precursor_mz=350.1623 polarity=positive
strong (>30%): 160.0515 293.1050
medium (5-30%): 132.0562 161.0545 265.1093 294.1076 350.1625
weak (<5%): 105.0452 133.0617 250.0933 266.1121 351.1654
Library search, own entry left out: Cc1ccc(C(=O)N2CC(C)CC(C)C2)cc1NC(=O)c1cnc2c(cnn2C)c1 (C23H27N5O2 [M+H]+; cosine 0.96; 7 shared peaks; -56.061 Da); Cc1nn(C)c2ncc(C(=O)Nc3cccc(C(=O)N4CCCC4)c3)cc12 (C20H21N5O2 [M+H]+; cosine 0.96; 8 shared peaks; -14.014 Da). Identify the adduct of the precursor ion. [M+H]+. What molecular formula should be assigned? C19H19N5O2. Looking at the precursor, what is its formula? C19H20N5O2+. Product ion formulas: 293.1050 C16H13N4O2+; 265.1093 C15H13N4O+; 160.0515 C8H6N3O+; 132.0562 C7H6N3+. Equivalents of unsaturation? 13. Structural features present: amide, benzene ring, pyridine, imidazole. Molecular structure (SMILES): Cc1nc2cc(C(=O)Nc3cc(C(=O)NC4CC4)ccc3C)cnc2[nH]1. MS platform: Bruker timsTOF Pro 2. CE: stepped 20/40/60 eV. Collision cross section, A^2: 184.3.
